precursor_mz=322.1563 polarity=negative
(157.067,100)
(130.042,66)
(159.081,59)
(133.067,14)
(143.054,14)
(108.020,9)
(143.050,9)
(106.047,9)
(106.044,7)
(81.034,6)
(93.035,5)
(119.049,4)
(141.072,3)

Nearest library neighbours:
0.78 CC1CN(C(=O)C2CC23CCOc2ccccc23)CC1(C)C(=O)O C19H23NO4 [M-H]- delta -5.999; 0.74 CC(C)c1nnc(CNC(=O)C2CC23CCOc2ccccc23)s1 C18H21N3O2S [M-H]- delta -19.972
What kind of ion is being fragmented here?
[M-H]-
Formula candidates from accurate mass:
C10H23FN7O2P (+0.3 ppm), C19H21N3O2 (+0.6 ppm), C9H19F2N9O2 (+1.9 ppm), C16H22FN3O3 (-2.9 ppm), C17H20F3N3 (+8.2 ppm); 29 CHNOPSFCl formulas within 10 ppm
Chemical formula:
C19H21N3O2
DBE:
11
Give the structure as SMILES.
O=C(Nc1cnn(CC2CC2)c1)C1CC12CCOc1ccccc12
Instrument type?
Bruker timsTOF Pro 2
Which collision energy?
60 eV
CCS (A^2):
186.2
